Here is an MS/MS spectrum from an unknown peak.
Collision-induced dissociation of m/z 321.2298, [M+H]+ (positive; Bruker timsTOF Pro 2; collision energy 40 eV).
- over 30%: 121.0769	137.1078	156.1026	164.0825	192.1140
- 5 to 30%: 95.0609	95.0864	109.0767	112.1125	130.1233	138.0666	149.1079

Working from [M+H]+: M = 321.2298 - 1.0073 = 320.2225 Da.
Candidates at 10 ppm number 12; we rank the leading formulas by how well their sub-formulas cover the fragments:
C17H28N4O2 +4.1 ppm, 100%
C22H28N2 -8.5 ppm, 52%
C12H29ClN8 +6.7 ppm, 42%
With C17H28N4O2, the peak at m/z 192.1140 becomes C10H14N3O+; with C22H28N2 it stays unassigned.
Most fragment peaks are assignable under C17H28N4O2, so it is kept (+4.1 ppm, RDBE 6).
Going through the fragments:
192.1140 C10H14N3O+, loss of C7H15NO
164.0825 C8H10N3O+, loss of C9H19NO
156.1026 C8H14NO2+, loss of C9H15N3
149.1079 C9H13N2+, loss of C8H16N2O2
137.1078 C8H13N2+, loss of C9H16N2O2
130.1233 C7H16NO+, loss of C10H13N3O
121.0769 C7H9N2+, loss of C10H20N2O2
109.0767 C6H9N2+, loss of C11H20N2O2
95.0864 C7H11+, loss of C10H18N4O2
Proposed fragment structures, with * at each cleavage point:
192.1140 *C(=O)NCc1c(C2CCC2)cnn1C
156.1026 *C(=O)N1CC(C)C(C)(CO)C1
149.1079 *Cc1c(C2CCC2)cnn1C
137.1078 *c1c(C2CCC2)cnn1C
In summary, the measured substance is CC1CN(C(=O)NCc2c(C3CCC3)cnn2C)CC1(C)CO, of composition C17H28N4O2.
